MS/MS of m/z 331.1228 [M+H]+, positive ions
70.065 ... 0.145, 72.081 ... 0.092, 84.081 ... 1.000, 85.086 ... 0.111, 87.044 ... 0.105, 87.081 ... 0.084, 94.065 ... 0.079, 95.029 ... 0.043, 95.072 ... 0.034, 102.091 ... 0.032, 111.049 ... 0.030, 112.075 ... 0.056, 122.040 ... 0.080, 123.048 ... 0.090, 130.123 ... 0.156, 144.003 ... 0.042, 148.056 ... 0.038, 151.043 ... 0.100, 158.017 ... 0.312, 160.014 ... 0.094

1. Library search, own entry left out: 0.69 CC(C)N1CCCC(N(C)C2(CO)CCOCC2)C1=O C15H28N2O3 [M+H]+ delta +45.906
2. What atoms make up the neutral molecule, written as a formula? C15H20ClFN2O3
3. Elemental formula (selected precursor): C15H21ClFN2O3+
4. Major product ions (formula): 158.017 C7H6ClFN+; 130.123 C7H16NO+; 87.044 C4H7O2+; 84.081 C5H10N+; 70.065 C4H8N+
5. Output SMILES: CCOC(=O)C(C)(C)N(C)CC(=O)Nc1ccc(F)cc1Cl
6. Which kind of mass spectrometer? Bruker timsTOF Pro 2
7. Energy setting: 60 eV
8. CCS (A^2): 178.7
